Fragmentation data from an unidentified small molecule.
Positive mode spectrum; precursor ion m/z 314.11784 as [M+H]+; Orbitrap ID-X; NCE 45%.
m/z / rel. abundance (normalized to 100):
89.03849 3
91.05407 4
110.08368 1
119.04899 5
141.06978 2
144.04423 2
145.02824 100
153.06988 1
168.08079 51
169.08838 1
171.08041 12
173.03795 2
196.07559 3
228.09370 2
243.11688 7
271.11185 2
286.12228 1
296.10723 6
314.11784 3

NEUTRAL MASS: 313.1103
PRECURSOR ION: C21H16NO2+
FRAGMENTS: 296.10723 C21H14NO+; 168.08079 C12H10N+; 145.02824 C9H5O2+; 119.04899 C8H7O+; 91.05407 C7H7+
NEUTRAL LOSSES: H2O (water) to 296.10723
DIAGNOSTIC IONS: 91.05407 = benzyl/tropylium
FORMULA: C21H15NO2
RDBE: 15
GROUPS: amide; benzene ring; furan
SMILES: O=C(Nc1ccc2c3c(cccc13)CC2)c1cc2ccccc2o1
NAME: N-(1,2-dihydro-5-acenaphthylenyl)-1-benzofuran-2-carboxamide
